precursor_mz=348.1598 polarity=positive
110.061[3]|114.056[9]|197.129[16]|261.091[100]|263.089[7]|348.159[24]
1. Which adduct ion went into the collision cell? [M+H]+
2. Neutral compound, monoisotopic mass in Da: 347.1515
3. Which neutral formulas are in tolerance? C14H25N3O5S (+3.0 ppm), C12H19F6N5 (-5.6 ppm), C11H27ClFN5O2S (-9.4 ppm); 57 CHNOPSFCl formulas within 10 ppm
4. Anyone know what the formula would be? C14H25N3O5S
5. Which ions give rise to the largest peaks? 261.091 C10H17N2O4S+, 197.129 C10H17N2O2+, 114.056 C5H8NO2+
6. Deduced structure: O=C(N1CCOCC1)N1CCCC(S(=O)(=O)N2CCOCC2)C1
7. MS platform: Bruker timsTOF Pro 2
8. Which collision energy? 20 eV
9. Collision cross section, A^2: 177.0
